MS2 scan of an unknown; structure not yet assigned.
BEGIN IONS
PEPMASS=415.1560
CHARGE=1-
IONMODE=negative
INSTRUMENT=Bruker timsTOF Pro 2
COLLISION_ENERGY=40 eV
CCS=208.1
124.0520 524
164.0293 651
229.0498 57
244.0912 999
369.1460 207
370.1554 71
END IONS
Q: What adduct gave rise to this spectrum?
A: [M+HCOO]-
Q: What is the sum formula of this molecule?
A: C18H22N6OS
Q: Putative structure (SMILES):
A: Cc1csc2ncnc(N3CCC(CNC(=O)c4cnn(C)c4)CC3)c12
